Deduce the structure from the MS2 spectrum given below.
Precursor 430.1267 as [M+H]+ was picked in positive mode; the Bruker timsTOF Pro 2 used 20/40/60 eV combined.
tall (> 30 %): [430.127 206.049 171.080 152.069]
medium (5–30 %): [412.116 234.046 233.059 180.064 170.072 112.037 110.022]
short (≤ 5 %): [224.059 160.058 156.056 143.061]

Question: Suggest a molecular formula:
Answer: C18H19ClF3N5O2
Question: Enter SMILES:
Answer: Cc1cc(C)n(-c2ccc(Cl)c(C(=O)NC3CCCN(CC(F)(F)F)C3=O)n2)n1
